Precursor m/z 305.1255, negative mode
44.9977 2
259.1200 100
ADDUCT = [M+HCOO]-
FORMULA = C13H16N4O2
SMILES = O=C(NC(CC)CO)c1ccc2c(N)ncnc2c1
INSTRUMENT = Orbitrap ID-X
COLLISION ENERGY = 15% (normalized)
